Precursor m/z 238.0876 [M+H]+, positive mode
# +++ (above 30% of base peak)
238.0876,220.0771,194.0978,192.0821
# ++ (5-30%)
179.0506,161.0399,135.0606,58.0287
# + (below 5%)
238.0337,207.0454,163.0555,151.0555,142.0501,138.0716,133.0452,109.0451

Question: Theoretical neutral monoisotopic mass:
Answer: 237.0801
Question: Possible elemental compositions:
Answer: C12H12FNO3 (+0.9 ppm), C9H17Cl2N3 (+1.6 ppm), C8H11N7S (+2.8 ppm); 7 CHNOPSFCl formulas within 5 ppm
Question: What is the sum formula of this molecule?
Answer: C12H12FNO3
Question: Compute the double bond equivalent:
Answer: 7
Question: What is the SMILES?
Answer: CN1C(=O)CC(C(=O)O)C1c1ccc(F)cc1
Question: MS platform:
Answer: Orbitrap ID-X
Question: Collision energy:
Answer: NCE 20
